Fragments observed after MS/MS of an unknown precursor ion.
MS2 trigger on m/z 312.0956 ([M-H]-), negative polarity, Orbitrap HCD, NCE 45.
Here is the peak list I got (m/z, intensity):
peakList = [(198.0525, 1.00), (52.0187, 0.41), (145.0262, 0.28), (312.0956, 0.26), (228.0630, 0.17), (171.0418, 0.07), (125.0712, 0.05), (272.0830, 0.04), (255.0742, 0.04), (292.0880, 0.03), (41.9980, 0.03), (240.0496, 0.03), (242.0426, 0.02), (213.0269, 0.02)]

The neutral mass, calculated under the [M-H]- assumption, is 312.0956 + 1.0073 = 313.1029 Da.
Of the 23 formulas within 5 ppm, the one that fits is C14H14F3N3O2 (-3.0 ppm, RDBE 8).
So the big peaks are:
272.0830 C14H11FN3O2-, loss of F2H2
145.0262 C7H4F3-, loss of C7H9N3O2
Which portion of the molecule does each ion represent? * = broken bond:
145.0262 *c1cccc(C(F)(F)F)c1
Taken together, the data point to n1(C)c(=O)cc(NCc2cccc(C(F)(F)F)c2)n(C)c1=O (C14H14F3N3O2).
